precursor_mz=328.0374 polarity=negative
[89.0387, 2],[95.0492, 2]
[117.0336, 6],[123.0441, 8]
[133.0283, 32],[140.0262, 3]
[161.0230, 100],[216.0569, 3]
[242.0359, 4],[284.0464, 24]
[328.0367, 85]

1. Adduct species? [M-H]-
2. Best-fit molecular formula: C17H12ClNO4
3. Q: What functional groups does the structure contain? amide; phenol; benzene ring; aryl chloride
4. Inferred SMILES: Cc1ccc(Cl)cc1NC(=O)c1cc2ccc(O)cc2oc1=O
5. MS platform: Orbitrap ID-X
6. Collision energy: stepped or merged NCE 20/45/60
